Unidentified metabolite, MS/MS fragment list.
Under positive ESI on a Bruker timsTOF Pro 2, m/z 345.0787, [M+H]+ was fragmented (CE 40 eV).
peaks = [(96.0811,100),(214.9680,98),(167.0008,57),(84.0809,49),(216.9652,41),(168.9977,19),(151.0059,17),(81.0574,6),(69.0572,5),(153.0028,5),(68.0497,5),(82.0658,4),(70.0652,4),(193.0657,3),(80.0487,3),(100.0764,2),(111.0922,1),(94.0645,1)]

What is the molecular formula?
C13H17ClN4O3S
Give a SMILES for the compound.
O=S(=O)(NCC1(O)CCN(C)C1)c1c[nH]c2ncc(Cl)cc12
Exam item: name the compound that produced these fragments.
5-chloro-N-[(3-hydroxy-1-methylpyrrolidin-3-yl)methyl]-1H-pyrrolo[2,3-b]pyridine-3-sulfonamide
